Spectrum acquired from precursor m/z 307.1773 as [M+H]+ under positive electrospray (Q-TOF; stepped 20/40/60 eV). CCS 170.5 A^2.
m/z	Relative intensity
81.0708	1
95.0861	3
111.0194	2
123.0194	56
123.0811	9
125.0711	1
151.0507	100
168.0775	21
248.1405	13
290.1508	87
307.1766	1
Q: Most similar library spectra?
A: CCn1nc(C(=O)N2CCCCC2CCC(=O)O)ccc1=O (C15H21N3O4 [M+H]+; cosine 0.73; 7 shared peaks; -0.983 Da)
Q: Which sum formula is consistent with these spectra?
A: C15H22N4O3
Q: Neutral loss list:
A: H3N (ammonia) to 290.1508
Q: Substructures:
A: amide, pyrazole
Q: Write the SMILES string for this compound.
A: C(=O)(NC1(CC(N)=O)CCCCC1)c1cnn2c1OCCC2
